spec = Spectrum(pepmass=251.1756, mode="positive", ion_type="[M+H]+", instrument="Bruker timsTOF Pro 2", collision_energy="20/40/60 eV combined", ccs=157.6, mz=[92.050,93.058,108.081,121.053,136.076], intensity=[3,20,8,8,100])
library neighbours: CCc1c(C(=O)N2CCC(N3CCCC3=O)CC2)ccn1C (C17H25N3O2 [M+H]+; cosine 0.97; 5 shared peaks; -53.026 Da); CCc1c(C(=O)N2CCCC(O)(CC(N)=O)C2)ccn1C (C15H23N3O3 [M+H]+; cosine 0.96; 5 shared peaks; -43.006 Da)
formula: C14H22N2O2
name: 2-ethyl-N-[(1R,2S)-2-(methoxymethyl)cyclobutyl]-1-methyl-1H-pyrrole-3-carboxamide
smiles: C(OC)C1CCC1NC(=O)c1ccn(C)c1CC
